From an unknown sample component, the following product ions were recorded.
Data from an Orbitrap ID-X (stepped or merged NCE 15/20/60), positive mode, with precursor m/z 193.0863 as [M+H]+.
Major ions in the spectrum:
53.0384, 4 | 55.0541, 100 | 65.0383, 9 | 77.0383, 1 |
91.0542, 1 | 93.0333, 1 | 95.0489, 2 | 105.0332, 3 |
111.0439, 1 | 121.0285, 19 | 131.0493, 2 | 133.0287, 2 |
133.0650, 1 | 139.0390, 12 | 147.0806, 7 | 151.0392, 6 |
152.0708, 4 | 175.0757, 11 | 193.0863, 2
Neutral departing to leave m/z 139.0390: C4H6
Any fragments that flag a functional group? 105.0332 = benzoyl
What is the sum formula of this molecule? C11H12O3
Sum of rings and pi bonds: 6
Which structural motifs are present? carboxylic acid; benzene ring
Library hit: 2-cyclobutoxybenzoic acid
Which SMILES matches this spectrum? OC(=O)c1ccccc1OC1CCC1
